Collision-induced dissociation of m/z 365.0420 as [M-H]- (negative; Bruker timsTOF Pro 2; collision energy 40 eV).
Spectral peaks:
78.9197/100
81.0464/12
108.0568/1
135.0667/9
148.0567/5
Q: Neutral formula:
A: C15H16BrFN4O
Q: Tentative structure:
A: Cn1nccc1CNC(=O)N1CCc2c(Br)ccc(F)c2C1
